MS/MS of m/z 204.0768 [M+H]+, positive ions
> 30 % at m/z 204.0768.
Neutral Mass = 203.0695
Candidate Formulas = C10H9N3O2 (+0.2 ppm), C7H13ClF3N (+3.3 ppm), C5H12F3N3S (-4.3 ppm), C5H10ClN7 (+4.4 ppm)
Formula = C10H9N3O2
Rdbe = 8
Instrument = Orbitrap ID-X
Collision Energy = NCE 20
